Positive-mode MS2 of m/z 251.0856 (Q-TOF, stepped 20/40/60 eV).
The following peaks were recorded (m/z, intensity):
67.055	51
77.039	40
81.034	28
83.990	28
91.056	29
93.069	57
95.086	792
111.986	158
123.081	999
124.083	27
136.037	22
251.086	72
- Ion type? [M+H-H2O]+
- Neutral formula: C12H16N2O3S
- Can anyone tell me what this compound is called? 2-(1,3-thiazole-4-amido)cycloheptane-1-carboxylic acid
- Give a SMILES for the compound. O=C(NC1CCCCCC1C(=O)O)c1cscn1
